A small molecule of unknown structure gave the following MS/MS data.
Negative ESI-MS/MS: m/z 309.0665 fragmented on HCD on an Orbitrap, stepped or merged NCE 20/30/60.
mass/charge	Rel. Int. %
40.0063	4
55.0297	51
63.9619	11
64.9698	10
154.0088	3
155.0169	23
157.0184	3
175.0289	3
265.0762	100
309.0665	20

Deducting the [M-H]- adduct from the precursor gives 309.0665 + 1.0073 = 310.0738 Da.
For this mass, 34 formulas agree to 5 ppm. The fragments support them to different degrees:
C12H14N4O4S +0.6 ppm, 100%
C9H18ClF3N2O2S +2.6 ppm, 87%
C8H18F3N2O3PS +3.2 ppm, 87%
C9H12F2N4O6 +4.1 ppm, 90%
C7H14F4N4O3S +4.8 ppm, 89%
The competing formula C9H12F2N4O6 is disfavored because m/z 63.9619, explained by C12H14N4O4S as O2S-, is not a subformula ion of it.
On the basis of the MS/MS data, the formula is C12H14N4O4S (+0.6 ppm; 8 rings and double bonds).
Fragment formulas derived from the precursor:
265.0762 C11H13N4O2S-, loss of carbon dioxide (CO2)
157.0184 C4H5N4OS-, loss of C8H8O3
155.0169 C7H7O2S-, loss of C5H6N4O2
64.9698 HO2S-, loss of C12H12N4O2
63.9619 O2S-, loss of C12H13N4O2
Fragment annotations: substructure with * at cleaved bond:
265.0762 *c1ccc(S(=O)(=O)NCc2nncn2C)cc1C
155.0169 *c1ccc(S(*)(=O)=O)cc1C
Everything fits 2-methyl-4-{[(4-methyl-4H-1,2,4-triazol-3-yl)methyl]sulfamoyl}benzoic acid, C12H14N4O4S, SMILES Cc1cc(S(=O)(=O)NCc2nncn2C)ccc1C(=O)O.
